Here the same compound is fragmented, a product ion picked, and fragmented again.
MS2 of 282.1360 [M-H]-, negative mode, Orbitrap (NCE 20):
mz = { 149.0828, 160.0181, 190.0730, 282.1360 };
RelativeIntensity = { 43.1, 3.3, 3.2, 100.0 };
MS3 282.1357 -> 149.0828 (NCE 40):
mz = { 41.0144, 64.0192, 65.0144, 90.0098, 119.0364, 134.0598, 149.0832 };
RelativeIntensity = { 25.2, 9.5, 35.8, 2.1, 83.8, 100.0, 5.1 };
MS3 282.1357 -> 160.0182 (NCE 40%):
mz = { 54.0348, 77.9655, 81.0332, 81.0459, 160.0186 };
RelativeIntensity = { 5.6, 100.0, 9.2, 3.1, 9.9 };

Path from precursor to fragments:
C15H16N5O- -(C8H7NO)-> C7H9N4-
FORMULA: C15H17N5O
SMILES: CCc1nn(C)c2n[nH]c(NC(=O)c3ccc(C)cc3)c12
